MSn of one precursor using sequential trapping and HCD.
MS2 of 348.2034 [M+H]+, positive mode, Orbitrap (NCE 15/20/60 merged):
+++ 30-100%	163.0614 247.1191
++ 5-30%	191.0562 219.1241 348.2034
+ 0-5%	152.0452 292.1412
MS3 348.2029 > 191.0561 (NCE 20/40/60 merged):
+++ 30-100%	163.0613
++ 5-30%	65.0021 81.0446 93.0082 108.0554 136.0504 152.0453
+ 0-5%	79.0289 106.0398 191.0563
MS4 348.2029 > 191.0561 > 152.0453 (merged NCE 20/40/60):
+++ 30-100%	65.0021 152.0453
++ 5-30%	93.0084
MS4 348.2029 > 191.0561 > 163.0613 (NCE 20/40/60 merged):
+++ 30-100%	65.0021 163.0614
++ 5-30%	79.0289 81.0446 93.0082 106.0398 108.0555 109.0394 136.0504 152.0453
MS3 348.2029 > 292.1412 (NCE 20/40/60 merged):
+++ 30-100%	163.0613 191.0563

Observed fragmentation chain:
C17H26N5O3+ -(C9H19NO)-> C8H7N4O2+ -(C2HN)-> C6H6N3O2+
C17H26N5O3+ -(C9H19NO)-> C8H7N4O2+ -(CO)-> C7H7N4O+
C17H26N5O3+ -(C4H8)-> C13H18N5O3+
Q: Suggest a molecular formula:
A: C17H25N5O3
Q: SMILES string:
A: Cc1nn(CC(=O)NCC2CCCO2)c(=O)c2c1cnn2C(C)(C)C
